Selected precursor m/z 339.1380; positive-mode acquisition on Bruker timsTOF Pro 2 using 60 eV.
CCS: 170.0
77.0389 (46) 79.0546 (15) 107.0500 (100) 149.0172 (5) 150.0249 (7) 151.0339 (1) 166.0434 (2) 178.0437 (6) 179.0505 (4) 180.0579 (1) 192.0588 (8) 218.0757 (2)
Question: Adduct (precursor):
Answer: [M+H]+
Question: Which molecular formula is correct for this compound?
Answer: C16H22N2O4S
Question: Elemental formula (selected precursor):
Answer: C16H23N2O4S+
Question: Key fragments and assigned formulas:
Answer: 107.0500 C7H7O+; 79.0546 C6H7+; 77.0389 C6H5+
Question: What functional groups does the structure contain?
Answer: amide, sulfone, phenol, tertiary amine, benzene ring, piperazine
Question: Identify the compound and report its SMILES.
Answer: C1C(C(=O)N2CCN(Cc3cccc(O)c3)CC2)CCS1(=O)=O
Question: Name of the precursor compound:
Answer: 3-{4-[(3-hydroxyphenyl)methyl]piperazine-1-carbonyl}-1lambda6-thiolane-1,1-dione
